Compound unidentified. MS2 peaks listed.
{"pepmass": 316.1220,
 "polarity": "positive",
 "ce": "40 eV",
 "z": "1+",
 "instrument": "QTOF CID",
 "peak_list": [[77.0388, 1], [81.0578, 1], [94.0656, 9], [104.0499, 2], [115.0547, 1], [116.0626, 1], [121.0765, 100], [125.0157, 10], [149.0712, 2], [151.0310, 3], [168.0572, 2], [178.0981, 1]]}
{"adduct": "[M+H]+", "precursor_ion": "C17H19ClN3O+", "formula": "C17H18ClN3O", "smiles": "O=C(C1CCCc2[nH]ncc21)N1CC(c2cccc(Cl)c2)C1"}
